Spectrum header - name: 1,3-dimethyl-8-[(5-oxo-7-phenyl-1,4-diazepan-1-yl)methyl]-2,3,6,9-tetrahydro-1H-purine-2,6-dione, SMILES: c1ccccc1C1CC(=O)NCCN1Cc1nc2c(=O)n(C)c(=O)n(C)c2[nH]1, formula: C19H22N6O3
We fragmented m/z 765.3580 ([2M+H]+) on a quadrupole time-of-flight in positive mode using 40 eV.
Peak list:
**s 30-100%** 191.118
**m 5-30%** 174.092, 193.074, 383.184
Collision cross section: 260.8
